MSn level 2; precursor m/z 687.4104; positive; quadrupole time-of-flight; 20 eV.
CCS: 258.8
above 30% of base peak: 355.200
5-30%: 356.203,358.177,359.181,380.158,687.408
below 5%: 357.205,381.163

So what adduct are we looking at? [2M+Na]+. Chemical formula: C19H28N2O3. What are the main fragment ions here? 355.200 C19H28N2NaO3+. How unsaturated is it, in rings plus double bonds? 7.
